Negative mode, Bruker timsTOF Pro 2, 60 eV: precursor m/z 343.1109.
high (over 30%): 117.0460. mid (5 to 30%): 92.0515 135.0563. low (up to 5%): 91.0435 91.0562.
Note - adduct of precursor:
[M-H]-
Formula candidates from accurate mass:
C20H21ClO3 (+0.7 ppm), C21H16F4 (-1.9 ppm), C9H19F2N6O4P (+2.4 ppm), C18H20N2O3S (-3.7 ppm); 84 CHNOPSFCl formulas within 10 ppm
What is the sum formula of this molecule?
C18H20N2O3S
Q: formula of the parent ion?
C18H19N2O3S-
Peak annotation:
135.0563 C7H7N2O-, 117.0460 C7H5N2-, 92.0515 C6H6N-, 91.0435 C6H5N-
SMILES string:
c12ccccc1CCCC2NC(=O)c1ccccc1NS(C)(=O)=O
What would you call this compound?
2-methanesulfonamido-N-(1,2,3,4-tetrahydronaphthalen-1-yl)benzamide
